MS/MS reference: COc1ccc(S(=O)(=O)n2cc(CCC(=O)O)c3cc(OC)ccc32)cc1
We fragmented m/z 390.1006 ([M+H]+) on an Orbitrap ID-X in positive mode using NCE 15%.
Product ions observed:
Strong (> 30 %)	171.011 [C7H7O3S+] / 219.089 [C12H13NO3+] / 330.080 [C17H16NO4S+]
Medium (5–30 %)	160.076 [C10H10NO+] / 202.087 [C12H12NO2+] / 218.081 [C12H12NO3+] / 390.100 [C19H20NO6S+]
